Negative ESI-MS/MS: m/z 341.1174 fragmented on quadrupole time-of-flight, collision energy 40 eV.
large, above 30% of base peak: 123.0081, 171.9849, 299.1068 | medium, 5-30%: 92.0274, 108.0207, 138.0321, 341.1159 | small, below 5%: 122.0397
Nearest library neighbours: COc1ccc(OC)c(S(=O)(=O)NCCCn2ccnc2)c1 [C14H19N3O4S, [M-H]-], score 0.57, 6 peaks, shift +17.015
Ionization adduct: [M-H]-
Formula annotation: C15H22N2O5S
Identify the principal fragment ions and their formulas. 299.1068 C13H19N2O4S-; 92.0274 C6H4O-
In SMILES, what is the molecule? COc1ccc(OC)c(S(=O)(=O)NC2CCN(C(C)=O)CC2)c1
What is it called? N-(1-acetylpiperidin-4-yl)-2,5-dimethoxybenzene-1-sulfonamide
